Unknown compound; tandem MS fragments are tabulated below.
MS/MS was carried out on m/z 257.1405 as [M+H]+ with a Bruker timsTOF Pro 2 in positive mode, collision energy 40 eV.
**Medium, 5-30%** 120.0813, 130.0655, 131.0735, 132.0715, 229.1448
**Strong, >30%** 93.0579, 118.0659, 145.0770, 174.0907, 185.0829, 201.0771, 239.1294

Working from [M+H]+: M = 257.1405 - 1.0073 = 256.1332 Da.
15 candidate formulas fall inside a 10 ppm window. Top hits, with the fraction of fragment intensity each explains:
C14H16N4O +3.2 ppm, 95%
C12H21N2O2P -3.3 ppm, 75%
C7H13FN10 +9.2 ppm, 83%
Only C14H16N4O explains m/z 239.1294, assigning it to C14H15N4+; C7H13FN10 does not.
With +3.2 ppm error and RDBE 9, C14H16N4O fits the fragments better than the alternatives.
What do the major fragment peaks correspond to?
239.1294 C14H15N4+, loss of water (H2O)
229.1448 C13H17N4+, loss of carbon monoxide (CO)
201.0771 C10H9N4O+, loss of C4H8
185.0829 C10H9N4+, loss of C4H8O
93.0579 C6H7N+, loss of C8H10N3O
Fragment-to-structure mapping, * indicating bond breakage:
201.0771 *C(=O)Nc1cc(-c2ccnc(C)c2)n[nH]1
93.0579 *c1ccnc(C)c1
Formula C14H16N4O - structure Cc1cc(-c2cc(NC(=O)C3(C)CC3)[nH]n2)ccn1.
